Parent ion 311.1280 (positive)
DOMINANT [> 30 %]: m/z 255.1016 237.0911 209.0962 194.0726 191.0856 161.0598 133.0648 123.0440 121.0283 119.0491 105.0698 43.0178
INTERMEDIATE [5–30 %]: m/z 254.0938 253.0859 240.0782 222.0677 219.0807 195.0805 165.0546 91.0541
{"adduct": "[M+H]+", "candidate_formulas": "C19H18O4 (+0.7 ppm), C17H20F2OS (+1.4 ppm), C12H24ClN2O3P (-1.9 ppm), C12H15F5N4 (-3.1 ppm), C14H19ClN4O2 (+3.5 ppm); 20 CHNOPSFCl formulas within 5 ppm", "formula": "C19H18O4", "fragments": "255.1016 C16H15O3+; 237.0911 C16H13O2+; 209.0962 C15H13O+; 161.0598 C10H9O2+; 43.0178 C2H3O+", "smiles": "CCOc1cc(-c2ccc(O)cc2)cc(=O)c2c(C)oc(C)c12", "name": "8-ethoxy-6-(4-hydroxyphenyl)-1,3-dimethyl-4H-cyclohepta[c]furan-4-one", "instrument": "Orbitrap ID-X", "collision_energy": "NCE 60"}
